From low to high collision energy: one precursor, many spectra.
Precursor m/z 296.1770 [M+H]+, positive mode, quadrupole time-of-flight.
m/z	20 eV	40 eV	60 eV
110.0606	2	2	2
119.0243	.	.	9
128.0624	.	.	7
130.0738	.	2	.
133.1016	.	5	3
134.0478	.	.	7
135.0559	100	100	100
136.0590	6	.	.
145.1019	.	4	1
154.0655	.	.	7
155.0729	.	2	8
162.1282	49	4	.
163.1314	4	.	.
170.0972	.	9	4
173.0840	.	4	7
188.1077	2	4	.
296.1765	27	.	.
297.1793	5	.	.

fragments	162.1282 C11H16N+; 135.0559 C7H7N2O+
formula	C18H21N3O
smiles	Cc1cc(C)c2c(c1)CCN(C(=O)Nc1ccnc(C)c1)C2
